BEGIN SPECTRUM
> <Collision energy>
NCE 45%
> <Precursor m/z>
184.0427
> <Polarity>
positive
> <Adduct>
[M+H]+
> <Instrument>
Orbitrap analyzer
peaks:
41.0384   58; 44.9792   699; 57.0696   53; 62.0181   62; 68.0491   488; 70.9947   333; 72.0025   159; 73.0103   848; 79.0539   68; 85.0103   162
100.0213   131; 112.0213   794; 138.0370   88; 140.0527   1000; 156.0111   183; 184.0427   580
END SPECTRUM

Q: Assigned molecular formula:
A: C8H9NO2S
Q: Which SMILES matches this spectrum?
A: Cc1nc(C2CC2)sc1C(=O)O
